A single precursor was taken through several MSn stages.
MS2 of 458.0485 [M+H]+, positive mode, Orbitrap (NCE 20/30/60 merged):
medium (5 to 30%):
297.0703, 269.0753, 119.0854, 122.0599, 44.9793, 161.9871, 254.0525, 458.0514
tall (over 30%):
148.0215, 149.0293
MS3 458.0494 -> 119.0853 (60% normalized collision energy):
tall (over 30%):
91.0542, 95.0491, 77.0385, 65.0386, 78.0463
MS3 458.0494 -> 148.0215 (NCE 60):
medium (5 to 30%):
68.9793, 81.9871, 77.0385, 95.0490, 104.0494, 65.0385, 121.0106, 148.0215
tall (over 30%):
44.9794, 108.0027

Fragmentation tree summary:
C22H18Cl2N3O2S+ -(C14H12Cl2N2O2)-> C8H6NS+
Question: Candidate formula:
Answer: C22H17Cl2N3O2S
Question: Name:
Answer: diflapolin
Question: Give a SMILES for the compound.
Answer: Cc1cc(OCc2nc3ccccc3s2)ccc1NC(=O)Nc1ccc(Cl)c(Cl)c1
